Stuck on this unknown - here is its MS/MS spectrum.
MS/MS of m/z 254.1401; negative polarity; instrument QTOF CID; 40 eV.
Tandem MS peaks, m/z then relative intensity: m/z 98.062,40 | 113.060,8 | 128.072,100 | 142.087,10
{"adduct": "[M-H]-", "fragments": "142.087 C7H12NO2-; 128.072 C6H10NO2-; 113.060 C6H9O2-; 98.062 C5H8NO-", "formula": "C13H21NO4", "groups": "carboxylic acid; amide", "smiles": "O=C(O)C(CNC(=O)C1CCCOC1)CC1CC1"}
